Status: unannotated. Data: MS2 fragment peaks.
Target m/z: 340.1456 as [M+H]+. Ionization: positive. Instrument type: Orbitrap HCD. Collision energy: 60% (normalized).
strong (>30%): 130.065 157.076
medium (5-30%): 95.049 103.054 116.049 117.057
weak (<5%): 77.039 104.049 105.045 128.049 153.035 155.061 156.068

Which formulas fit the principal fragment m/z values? 157.076 C10H9N2+; 156.068 C10H8N2+; 130.065 C9H8N+; 117.057 C8H7N+; 116.049 C8H6N+. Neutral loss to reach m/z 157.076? C9H10FNO2. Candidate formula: C19H18FN3O2. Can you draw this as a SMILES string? COc1cccc(C(=O)N(C)Cc2ccn(-c3ccccc3)n2)c1F.
